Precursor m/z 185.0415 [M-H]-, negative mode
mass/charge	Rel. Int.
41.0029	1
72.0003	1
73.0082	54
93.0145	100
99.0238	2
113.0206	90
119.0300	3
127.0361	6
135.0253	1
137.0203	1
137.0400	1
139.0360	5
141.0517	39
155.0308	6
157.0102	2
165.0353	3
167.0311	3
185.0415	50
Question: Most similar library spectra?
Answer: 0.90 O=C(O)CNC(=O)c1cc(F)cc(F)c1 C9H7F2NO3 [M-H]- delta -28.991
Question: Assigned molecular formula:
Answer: C9H8F2O2
Question: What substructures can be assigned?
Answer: carboxylic acid; benzene ring; aryl fluoride
Question: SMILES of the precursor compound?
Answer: O=C(O)CCc1ccc(F)c(F)c1
Question: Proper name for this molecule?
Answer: 3,4-Difluorohydrocinnamic acid
Question: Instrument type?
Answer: Orbitrap ID-X, MSn scans merged into one pseudo-MS2
Question: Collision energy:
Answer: merged NCE 20/30/40/60
